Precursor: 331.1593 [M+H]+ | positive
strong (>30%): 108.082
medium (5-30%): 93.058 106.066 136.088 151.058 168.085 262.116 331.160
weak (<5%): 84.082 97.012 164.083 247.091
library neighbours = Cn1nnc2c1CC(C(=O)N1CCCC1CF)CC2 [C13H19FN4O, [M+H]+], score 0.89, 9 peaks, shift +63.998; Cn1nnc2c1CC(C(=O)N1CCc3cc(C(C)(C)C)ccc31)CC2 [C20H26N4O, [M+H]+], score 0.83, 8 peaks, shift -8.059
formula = C17H22N4OS
precursor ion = C17H23N4OS+
fragments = 168.085 C9H14NS+, 151.058 C9H11S+, 136.088 C7H10N3+, 108.082 C7H10N+, 106.066 C7H8N+, 97.012 C5H5S+, 93.058 C6H7N+, 84.082 C5H10N+
smiles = Cn1nnc2c1CC(C(=O)N1CCC(c3ccsc3)CC1)CC2
instrument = Bruker timsTOF Pro 2
collision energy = 40 eV
ccs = 185.2
